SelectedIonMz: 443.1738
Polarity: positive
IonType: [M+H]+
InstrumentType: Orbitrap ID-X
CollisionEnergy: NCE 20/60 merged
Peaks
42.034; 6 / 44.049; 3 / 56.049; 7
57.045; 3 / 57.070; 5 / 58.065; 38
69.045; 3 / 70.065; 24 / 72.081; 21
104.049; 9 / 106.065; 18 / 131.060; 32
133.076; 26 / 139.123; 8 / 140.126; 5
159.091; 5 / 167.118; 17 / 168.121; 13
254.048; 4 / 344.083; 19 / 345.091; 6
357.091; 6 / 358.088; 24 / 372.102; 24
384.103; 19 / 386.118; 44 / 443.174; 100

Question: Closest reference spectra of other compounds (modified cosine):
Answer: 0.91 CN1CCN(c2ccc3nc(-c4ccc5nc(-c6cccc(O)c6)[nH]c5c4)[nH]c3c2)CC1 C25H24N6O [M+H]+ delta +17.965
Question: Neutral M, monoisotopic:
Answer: 442.1673
Question: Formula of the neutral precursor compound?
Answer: C25H23ClN6
Question: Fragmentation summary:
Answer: 386.118 C22H17ClN5+, 384.103 C22H15ClN5+, 372.102 C21H15ClN5+, 344.083 C20H13ClN4+, 72.081 C4H10N+, 70.065 C4H8N+, 58.065 C3H8N+, 56.049 C3H6N+
Question: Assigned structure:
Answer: CN1CCN(c2ccc3nc(-c4ccc5nc(-c6ccc(Cl)cc6)[nH]c5c4)[nH]c3c2)CC1
Question: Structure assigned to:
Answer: 2'-(4-Chlorophenyl)-6-(4-methylpiperazin-1-yl)-1H,3'H-2,5'-bibenzimidazole
